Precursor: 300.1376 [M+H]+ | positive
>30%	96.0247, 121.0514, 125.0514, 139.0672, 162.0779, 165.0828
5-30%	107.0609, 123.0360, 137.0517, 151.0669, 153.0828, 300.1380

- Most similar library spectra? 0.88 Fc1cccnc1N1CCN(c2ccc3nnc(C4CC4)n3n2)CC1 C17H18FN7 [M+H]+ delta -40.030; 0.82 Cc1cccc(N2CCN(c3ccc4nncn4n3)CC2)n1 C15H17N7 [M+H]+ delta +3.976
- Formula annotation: C14H14FN7
- Fragmentation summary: 165.0828 C9H10FN2+, 162.0779 C7H8N5+, 139.0672 C7H8FN2+, 125.0514 C6H6FN2+, 121.0514 C5H5N4+
- Best-matching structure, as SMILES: Fc1ccc(N2CCN(c3ccc4nncn4n3)CC2)nc1
- Which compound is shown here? 1-(5-fluoropyridin-2-yl)-4-{[1,2,4]triazolo[4,3-b]pyridazin-6-yl}piperazine
- Which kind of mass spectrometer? Bruker timsTOF Pro 2
- Collision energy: 40 eV
- CCS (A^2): 172.4
